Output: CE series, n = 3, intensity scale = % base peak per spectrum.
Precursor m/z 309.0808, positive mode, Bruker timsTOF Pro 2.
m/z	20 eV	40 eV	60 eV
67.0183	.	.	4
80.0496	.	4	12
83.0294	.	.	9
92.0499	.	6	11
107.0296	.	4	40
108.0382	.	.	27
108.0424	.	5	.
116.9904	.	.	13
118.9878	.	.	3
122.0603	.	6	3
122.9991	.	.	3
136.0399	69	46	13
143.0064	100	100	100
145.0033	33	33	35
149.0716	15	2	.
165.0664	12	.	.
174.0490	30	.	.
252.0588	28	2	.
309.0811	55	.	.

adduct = [M+H]+
fragments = 174.0490 C8H10ClFN+; 165.0664 C8H9N2O2+; 143.0064 C7H5ClF+; 136.0399 C7H6NO2+; 108.0382 C7H5F+; 107.0296 C7H4F+; 92.0499 C6H6N+; 80.0496 C5H6N+
formula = C15H14ClFN2O2
name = N-[(4-chloro-3-fluorophenyl)methyl]-N,6-dimethyl-4-oxo-1,4-dihydropyridine-3-carboxamide
smiles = Cc1cc(=O)c(C(=O)N(C)Cc2ccc(Cl)c(F)c2)c[nH]1
